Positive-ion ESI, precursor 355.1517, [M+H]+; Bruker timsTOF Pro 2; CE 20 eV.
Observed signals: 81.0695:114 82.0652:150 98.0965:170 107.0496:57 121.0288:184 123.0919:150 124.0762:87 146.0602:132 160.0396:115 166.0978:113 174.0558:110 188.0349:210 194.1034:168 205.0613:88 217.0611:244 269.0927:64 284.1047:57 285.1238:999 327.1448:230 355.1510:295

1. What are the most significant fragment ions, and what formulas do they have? 285.1238 C16H17N2O3+; 217.0611 C11H9N2O3+; 188.0349 C10H6NO3+
2. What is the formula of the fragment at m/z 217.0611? C11H9N2O3+
3. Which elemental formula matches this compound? C17H18N6O3
4. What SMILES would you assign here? O=C(c1cc(-c2cccc(O)c2)on1)N1CCC(Cc2nnn[nH]2)CC1
